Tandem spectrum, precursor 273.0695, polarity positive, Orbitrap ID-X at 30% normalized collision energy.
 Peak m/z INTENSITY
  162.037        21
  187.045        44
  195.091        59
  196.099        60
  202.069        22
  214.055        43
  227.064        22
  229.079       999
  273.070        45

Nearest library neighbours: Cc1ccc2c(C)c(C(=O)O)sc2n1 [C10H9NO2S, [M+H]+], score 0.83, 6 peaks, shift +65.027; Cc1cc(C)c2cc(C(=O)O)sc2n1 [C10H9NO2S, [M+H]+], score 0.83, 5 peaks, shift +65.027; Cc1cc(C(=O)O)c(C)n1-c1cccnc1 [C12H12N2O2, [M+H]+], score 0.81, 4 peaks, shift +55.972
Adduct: [M+H]+
Provide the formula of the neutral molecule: C14H12N2O2S
Which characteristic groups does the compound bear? carboxylic acid; pyridine; thiophene
Structure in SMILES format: Cc1cc(C)c2c(-n3cccc3)c(C(=O)O)sc2n1
